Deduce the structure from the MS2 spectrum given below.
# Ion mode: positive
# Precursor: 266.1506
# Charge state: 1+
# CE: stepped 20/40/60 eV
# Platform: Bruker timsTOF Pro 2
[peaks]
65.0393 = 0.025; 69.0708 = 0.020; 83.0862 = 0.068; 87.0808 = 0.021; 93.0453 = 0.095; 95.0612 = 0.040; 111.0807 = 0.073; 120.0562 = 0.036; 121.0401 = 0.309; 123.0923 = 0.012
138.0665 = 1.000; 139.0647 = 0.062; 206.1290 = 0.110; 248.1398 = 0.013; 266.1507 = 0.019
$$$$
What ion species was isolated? [M+H]+
Which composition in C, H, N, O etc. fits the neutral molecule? C13H19N3O3
Connectivity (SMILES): CCC(CC)(CC(=O)O)NC(=O)c1ccc(C)nn1
